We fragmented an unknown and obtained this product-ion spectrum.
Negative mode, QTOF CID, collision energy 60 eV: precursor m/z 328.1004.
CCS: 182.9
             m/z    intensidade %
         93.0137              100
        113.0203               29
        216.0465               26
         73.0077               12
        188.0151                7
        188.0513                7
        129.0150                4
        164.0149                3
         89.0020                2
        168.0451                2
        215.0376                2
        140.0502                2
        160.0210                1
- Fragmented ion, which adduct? [M-H]-
- MolecularFormula: C15H17F2NO5
- Compound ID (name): 1-(3,6-difluoro-2-methoxybenzoyl)-3-(methoxymethyl)pyrrolidine-3-carboxylic acid
- Identify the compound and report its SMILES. COCC1(C(=O)O)CCN(C(=O)c2c(F)ccc(F)c2OC)C1
